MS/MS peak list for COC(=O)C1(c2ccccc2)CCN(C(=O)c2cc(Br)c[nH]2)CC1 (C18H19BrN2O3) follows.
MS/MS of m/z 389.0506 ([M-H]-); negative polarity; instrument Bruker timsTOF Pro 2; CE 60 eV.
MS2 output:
- big peaks (>30%): 78.9193 [Br-]	143.9452 [C4H3BrN-]
- mid-size peaks (5-30%): 117.0332 [C8H5O-]	142.0655 [C10H8N-]	144.0821 [C10H10N-]	184.0756 [C12H10NO-]	186.0916 [C12H12NO-]	212.9652 [C7H6BrN2O-]
- small peaks (<5%): 115.0548 [C9H7-]	156.0819 [C11H10N-]	168.0807 [C12H10N-]	171.9387 [C5H3BrNO-]	186.0976
CCS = 190.2
